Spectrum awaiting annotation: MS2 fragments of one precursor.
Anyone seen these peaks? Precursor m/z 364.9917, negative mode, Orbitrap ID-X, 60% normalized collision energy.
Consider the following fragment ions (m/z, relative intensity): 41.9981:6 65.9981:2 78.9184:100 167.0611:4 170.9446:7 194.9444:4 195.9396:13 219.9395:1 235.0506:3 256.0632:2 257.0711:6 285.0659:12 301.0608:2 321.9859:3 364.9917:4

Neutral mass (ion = [M-H]-): 364.9917 + 1.0073 = 365.9990 Da.
The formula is C18H11BrN2O2 (-3.9 ppm, RDBE 14).
Given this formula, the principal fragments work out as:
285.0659 C18H9N2O2-, loss of hydrogen bromide (BrH)
257.0711 C17H9N2O-, loss of CHBrO
170.9446 C6H4BrO-, loss of C12H6N2O
78.9184 Br-, loss of C18H10N2O2; bromide
41.9981 CNO-, loss of C17H10BrNO; cyanate
Everything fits TCS PIM-1 1, C18H11BrN2O2, SMILES N#Cc1c(-c2ccccc2)cc(-c2cc(Br)ccc2O)[nH]c1=O.
